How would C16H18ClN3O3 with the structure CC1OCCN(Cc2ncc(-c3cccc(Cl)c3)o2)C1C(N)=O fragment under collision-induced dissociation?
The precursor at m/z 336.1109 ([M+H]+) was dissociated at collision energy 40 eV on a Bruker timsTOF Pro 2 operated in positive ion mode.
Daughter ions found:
strong (>30%): 137.0159
medium (5-30%): 99.0683 100.0761 102.0466 112.0764 192.0219 194.0377
weak (<5%): 84.0451
Collision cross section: 180.7
